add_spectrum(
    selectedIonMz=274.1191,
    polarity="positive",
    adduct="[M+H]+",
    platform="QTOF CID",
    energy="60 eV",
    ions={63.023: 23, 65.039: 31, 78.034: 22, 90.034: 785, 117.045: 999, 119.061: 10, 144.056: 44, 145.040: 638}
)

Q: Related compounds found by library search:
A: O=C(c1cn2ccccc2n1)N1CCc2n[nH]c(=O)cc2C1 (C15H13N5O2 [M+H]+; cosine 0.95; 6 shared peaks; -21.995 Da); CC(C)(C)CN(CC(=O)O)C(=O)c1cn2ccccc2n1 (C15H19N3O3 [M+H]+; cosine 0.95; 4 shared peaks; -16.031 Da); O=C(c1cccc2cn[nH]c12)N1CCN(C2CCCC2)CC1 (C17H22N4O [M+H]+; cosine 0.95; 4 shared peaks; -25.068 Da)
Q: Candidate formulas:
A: C6H17ClFN7O2 (+0.7 ppm), C9H18F3N3OS (-1.6 ppm), C14H15N3O3 (+1.8 ppm), C14H18ClF2N (+8.2 ppm); 25 CHNOPSFCl formulas within 10 ppm
Q: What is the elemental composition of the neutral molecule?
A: C14H15N3O3
Q: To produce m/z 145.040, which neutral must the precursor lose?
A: C6H11NO2
Q: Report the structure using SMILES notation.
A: O=C(NC1(C(=O)O)CCCC1)c1cn2ccccc2n1
